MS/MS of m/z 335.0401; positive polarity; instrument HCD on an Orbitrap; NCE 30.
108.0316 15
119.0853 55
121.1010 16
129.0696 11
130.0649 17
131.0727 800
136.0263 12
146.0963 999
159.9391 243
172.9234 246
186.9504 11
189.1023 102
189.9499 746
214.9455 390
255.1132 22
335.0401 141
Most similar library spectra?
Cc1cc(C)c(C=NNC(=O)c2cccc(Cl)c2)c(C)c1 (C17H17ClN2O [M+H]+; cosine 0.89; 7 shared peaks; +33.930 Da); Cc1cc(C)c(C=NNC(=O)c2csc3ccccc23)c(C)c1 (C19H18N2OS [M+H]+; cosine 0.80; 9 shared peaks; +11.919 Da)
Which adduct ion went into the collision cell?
[M+H]+
Write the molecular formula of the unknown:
C15H15BrN2O2
Fragment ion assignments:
214.9455 C6H4BrN2O2+, 189.9499 C5H5BrNO2+, 172.9234 C5H2BrO2+, 146.0963 C10H12N+, 131.0727 C9H9N+
SMILES:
Cc1cc(C)c(C=NNC(=O)c2ccc(Br)o2)c(C)c1
Which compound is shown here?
5-bromo-N'-(mesitylmethylene)-2-furohydrazide
